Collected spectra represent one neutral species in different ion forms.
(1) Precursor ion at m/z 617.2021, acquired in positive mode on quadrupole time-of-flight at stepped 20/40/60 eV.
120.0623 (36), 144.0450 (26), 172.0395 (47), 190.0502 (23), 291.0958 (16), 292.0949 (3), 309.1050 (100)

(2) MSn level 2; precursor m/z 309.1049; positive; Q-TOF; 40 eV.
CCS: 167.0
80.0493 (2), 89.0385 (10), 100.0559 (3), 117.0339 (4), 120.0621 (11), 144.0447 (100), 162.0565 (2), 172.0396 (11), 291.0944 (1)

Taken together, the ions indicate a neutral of 308.0974 from 617.2021 as [2M+H]+; 308.0976 from 309.1049 as [M+H]+.
{"formula": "C15H14F2N2O3", "fragments": "from the [M+H]+ precursor, 172.0396 C10H6NO2+, 144.0447 C9H6NO+, 120.0621 C5H8F2N+", "smiles": "O=C(c1cc2ccccc2c(=O)[nH]1)N1CC(F)(F)CC1CO", "name": "3-[4,4-difluoro-2-(hydroxymethyl)pyrrolidine-1-carbonyl]-1,2-dihydroisoquinolin-1-one"}
